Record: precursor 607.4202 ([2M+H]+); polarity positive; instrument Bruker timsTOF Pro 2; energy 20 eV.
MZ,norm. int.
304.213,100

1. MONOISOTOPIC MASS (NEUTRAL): 303.2059
2. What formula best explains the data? C16H25N5O
3. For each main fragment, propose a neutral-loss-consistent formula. 304.213 C16H26N5O+
